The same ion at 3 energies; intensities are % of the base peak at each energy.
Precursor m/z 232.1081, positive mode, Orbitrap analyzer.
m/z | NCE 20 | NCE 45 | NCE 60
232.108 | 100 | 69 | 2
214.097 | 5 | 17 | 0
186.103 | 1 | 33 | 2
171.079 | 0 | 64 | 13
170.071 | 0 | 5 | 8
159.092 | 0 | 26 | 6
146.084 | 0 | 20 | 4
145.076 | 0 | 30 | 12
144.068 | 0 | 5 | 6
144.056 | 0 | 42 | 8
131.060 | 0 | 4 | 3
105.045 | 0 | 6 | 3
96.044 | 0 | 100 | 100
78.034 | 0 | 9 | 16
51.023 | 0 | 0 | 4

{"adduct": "[M+H]+", "fragments": "214.097 C12H12N3O+; 186.103 C11H12N3+; 171.079 C10H9N3+; 144.056 C8H6N3+; 78.034 C5H4N+", "formula": "C12H13N3O2", "smiles": "CC(C)c1cc(C(=O)O)nn1-c1ccccn1"}
